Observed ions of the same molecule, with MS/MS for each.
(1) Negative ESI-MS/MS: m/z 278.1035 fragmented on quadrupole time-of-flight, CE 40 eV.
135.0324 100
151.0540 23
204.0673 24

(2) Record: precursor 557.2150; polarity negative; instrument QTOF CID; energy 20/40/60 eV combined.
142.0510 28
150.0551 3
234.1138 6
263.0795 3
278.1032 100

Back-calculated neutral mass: 279.1108 from 278.1035 as [M-H]-, 279.1111 from 557.2150 as [2M-H]-.
{"formula": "C14H17NO5", "fragments": "from the [M-H]- precursor, 204.0673 C11H10NO3-", "smiles": "COc1cccc(CNC(=O)C2CC2C(=O)O)c1OC", "name": "2-{[(2,3-dimethoxyphenyl)methyl]carbamoyl}cyclopropane-1-carboxylic acid"}
